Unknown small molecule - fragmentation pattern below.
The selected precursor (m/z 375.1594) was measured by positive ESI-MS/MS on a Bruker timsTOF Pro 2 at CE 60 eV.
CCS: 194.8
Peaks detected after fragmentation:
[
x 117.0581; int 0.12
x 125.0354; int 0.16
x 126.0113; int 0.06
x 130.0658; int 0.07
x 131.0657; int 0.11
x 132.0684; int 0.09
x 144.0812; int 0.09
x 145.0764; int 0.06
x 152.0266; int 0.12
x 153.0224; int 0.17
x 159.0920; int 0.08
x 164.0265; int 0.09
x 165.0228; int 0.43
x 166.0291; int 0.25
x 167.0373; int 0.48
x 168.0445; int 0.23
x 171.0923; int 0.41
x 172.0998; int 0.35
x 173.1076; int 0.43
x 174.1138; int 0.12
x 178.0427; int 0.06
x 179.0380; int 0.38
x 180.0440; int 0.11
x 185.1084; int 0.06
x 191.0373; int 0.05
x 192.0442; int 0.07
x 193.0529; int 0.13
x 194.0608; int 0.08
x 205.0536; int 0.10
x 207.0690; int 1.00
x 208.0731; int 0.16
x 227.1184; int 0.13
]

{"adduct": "[M+H]+", "formula": "C19H23ClN4O2", "smiles": "CC(C)c1noc(CCC(=O)N2CCN(C3CC3)c3ccc(Cl)cc32)n1"}
